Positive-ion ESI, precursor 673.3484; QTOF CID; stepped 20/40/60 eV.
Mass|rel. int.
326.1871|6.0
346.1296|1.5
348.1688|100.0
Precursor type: [2M+Na]+. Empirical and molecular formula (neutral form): C19H23N3O2. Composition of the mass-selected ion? C38H46N6NaO4+.
